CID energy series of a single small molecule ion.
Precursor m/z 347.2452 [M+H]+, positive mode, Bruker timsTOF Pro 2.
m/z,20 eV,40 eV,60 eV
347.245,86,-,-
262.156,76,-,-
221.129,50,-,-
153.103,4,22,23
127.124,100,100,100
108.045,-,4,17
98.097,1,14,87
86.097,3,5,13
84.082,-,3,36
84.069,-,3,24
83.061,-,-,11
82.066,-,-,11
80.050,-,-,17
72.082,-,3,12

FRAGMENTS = 262.156 C14H20N3O2+; 221.129 C12H17N2O2+; 153.103 C8H13N2O+; 127.124 C7H15N2+; 108.045 C6H6NO+; 98.097 C6H12N+; 86.097 C5H12N+; 84.082 C5H10N+
FORMULA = C19H30N4O2
NAME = 4-cyclopropyl-N-[2-(furan-2-yl)-2-(piperidin-1-yl)ethyl]piperazine-1-carboxamide
SMILES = O=C(NCC(c1ccco1)N1CCCCC1)N1CCN(C2CC2)CC1
